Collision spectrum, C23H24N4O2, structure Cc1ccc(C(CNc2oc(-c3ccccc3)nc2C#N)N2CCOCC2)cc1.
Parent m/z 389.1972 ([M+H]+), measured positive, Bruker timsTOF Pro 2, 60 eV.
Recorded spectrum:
88.076 140
89.039 275
115.055 138
117.070 758
129.071 192
141.046 999
144.082 111
169.040 92
Collision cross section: 200.4
